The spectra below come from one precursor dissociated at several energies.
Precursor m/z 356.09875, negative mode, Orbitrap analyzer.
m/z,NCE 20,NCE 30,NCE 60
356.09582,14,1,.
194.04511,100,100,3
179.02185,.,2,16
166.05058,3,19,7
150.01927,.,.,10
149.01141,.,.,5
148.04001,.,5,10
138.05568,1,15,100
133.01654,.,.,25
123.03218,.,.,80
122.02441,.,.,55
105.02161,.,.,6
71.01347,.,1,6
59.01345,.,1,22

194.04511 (C9H8NO4-) dominates at low energy and 138.05568 (C7H8NO2-) at high energy.
ADDUCT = [M-H]-
FRAGMENTS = 194.04511 C9H8NO4-, 179.02185 C8H5NO4-, 166.05058 C8H8NO3-, 150.01927 C7H4NO3-, 148.04001 C8H6NO2-, 138.05568 C7H8NO2-, 133.01654 C7H3NO2-, 123.03218 C6H5NO2-
FORMULA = C15H19NO9
CLASS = Organic oxygen compounds > Organooxygen compounds > Carbohydrates and carbohydrate conjugates
SMILES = COc1ccc2c(c1)OC(OC1OC(CO)C(O)C(O)C1O)C(=O)N2
NAME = (2S,3R,4S,5S,6R)-2-[[(2R)-3-hydroxy-7-methoxy-2H-1,4-benzoxazin-2-yl]oxy]-6-(hydroxymethyl)oxane-3,4,5-triol
MAIN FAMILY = Poaceae
